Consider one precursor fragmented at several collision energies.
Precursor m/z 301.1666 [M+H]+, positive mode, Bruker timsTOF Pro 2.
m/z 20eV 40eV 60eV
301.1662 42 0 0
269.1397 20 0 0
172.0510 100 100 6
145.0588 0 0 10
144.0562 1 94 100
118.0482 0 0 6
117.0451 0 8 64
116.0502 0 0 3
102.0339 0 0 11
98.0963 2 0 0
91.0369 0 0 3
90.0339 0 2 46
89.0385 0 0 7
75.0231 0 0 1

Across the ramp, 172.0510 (C9H6N3O+) is the base peak at the low end and 144.0562 (C8H6N3+) at the high end.
Q: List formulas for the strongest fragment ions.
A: 269.1397 C15H17N4O+; 172.0510 C9H6N3O+; 144.0562 C8H6N3+; 102.0339 C7H4N+; 90.0339 C6H4N+
Q: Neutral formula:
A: C16H20N4O2
Q: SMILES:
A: COC1CN(C(=O)c2cccc(-c3ncn[nH]3)c2)CCC1C
